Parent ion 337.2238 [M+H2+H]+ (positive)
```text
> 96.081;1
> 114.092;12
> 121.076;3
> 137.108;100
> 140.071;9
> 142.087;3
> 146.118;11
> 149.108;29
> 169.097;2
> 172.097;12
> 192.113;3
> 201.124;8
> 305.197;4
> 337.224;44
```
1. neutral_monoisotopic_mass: 334.2005
2. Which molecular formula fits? C17H26N4O3
3. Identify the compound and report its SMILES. CCc1onc(C)c1C(=O)N1CCN(C2CCCCNC2=O)CC1
4. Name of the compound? 3-[4-(5-ethyl-3-methyl-1,2-oxazole-4-carbonyl)piperazin-1-yl]azepan-2-one
5. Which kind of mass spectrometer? Bruker timsTOF Pro 2
6. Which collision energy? 20 eV
7. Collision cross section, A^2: 183.1
